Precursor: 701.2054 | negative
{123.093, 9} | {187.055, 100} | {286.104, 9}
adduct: [2M-H]-
neutral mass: 351.1064
formula: C13H19F2N3O4S
fragments: 123.093 C7H11N2-
groups: carboxylic acid, sulfonamide, piperidine, pyrazole
smiles: CCn1nc(C)c(S(=O)(=O)N2CCC(C(=O)O)C(F)(F)C2)c1C
instrument: Bruker timsTOF Pro 2
collision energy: 60 eV
ccs: 237.1
